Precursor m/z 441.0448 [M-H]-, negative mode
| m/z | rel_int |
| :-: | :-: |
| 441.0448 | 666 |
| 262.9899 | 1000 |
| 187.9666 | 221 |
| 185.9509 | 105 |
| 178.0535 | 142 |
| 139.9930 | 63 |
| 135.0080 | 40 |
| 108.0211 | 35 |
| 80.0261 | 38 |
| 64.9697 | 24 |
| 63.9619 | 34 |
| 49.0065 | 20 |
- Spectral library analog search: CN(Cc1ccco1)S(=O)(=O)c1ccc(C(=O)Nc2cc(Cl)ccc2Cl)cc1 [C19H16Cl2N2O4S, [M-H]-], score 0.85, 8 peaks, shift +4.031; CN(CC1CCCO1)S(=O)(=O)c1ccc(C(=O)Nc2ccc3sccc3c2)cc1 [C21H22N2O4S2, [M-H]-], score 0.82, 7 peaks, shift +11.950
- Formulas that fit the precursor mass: C19H20Cl2N2O4S (0.0 ppm), C12H19ClF3N2O8P (+0.3 ppm), C16H15ClN4O9 (-1.5 ppm), C17H11ClN8O5 (-4.6 ppm); 185 CHNOPSFCl formulas within 5 ppm
- What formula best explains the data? C19H20Cl2N2O4S
- Best-matching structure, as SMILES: CC1CN(S(=O)(=O)c2ccc(C(=O)Nc3cc(Cl)cc(Cl)c3)cc2)CC(C)O1
- MS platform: Orbitrap ID-X
- Which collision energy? merged NCE 20/60
